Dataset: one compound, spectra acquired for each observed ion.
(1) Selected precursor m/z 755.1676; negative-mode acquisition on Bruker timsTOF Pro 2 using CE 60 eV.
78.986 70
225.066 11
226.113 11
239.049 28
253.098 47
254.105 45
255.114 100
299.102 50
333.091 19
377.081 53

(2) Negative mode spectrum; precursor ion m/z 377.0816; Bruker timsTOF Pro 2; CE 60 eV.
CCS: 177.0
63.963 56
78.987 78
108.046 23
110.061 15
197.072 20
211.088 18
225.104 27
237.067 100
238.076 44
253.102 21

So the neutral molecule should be 378.0874 from 755.1676 as [2M-H]-; 378.0889 from 377.0816 as [M-H]-.
Formula	C17H18N2O6S
Fragments	from the [M-H]- precursor, 237.067 C14H9N2O2-; 225.104 C14H13N2O-; 108.046 C6H6NO-; 78.987 CH3O2S-; 63.963 O2S-
Smiles	Cc1oc(CNC(=O)c2ccc3c(c2)CCN3S(C)(=O)=O)cc1C(=O)O
